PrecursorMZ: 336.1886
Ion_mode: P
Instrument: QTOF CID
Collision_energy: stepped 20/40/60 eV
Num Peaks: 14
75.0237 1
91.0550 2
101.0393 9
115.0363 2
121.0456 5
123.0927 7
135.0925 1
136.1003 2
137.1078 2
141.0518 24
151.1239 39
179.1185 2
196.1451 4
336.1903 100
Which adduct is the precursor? [M+H]+. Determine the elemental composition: C18H23F2N3O. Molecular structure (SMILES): CCc1nn(C)c(CC)c1CC(=O)NC(C)c1cccc(F)c1F.
